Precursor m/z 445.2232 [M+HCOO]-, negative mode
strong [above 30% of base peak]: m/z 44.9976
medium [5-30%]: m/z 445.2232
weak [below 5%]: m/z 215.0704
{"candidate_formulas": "C24H32O5 (+0.1 ppm), C15H34FN4O5P (-0.2 ppm), C16H34ClFN4O4 (-0.7 ppm), C22H37FOS2 (-5.0 ppm); 34 CHNOPSFCl formulas within 5 ppm", "formula": "C24H32O5", "fragments": "215.0704 C13H11O3-", "class": "Lipids and lipid-like molecules / Steroids and steroid derivatives", "np_class": "Terpenoids / Steroids", "smiles": "CC12CCC(O)CC1CCC1C2CCC2(C)C(c3ccc(=O)oc3)C(O)C3OC132", "name": "Desacetylcinobufagin", "reported_from": "Bufo bufo, Bufo gargarizans", "instrument": "Orbitrap ID-X", "collision_energy": "NCE 15%"}
